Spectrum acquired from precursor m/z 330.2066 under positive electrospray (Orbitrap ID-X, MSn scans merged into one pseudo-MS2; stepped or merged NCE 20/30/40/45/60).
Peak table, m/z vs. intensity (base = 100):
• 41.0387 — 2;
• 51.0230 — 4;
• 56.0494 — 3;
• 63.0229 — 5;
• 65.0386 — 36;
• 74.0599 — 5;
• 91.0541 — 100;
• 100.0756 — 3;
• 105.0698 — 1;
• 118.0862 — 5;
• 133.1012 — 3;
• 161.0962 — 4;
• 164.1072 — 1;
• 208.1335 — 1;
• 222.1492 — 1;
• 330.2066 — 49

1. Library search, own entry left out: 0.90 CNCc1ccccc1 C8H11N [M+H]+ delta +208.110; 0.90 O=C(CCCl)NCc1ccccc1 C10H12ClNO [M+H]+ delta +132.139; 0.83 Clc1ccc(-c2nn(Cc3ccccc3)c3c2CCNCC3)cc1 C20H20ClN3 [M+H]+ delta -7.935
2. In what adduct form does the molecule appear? [M+H]+
3. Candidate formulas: C20H27NO3 (+0.7 ppm), C18H29F2NS (+1.4 ppm), C17H28FNO4 (-2.8 ppm), C14H28N5O2P (+3.8 ppm); 12 CHNOPSFCl formulas within 5 ppm
4. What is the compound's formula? C20H27NO3
5. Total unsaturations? 8
6. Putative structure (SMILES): Cc1ccc(OCC(O)CN(CCO)Cc2ccccc2)c(C)c1
